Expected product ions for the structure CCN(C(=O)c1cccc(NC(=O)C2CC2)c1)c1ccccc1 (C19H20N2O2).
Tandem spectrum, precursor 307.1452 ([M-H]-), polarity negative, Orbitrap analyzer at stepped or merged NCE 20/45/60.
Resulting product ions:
big peaks (30-100%):
307.1450
mid-size peaks (5-30%):
159.0681, 168.0809, 239.1179
small peaks (0-5%):
41.9980, 122.0241, 160.0757, 166.0653, 185.0711, 213.1023, 236.1070
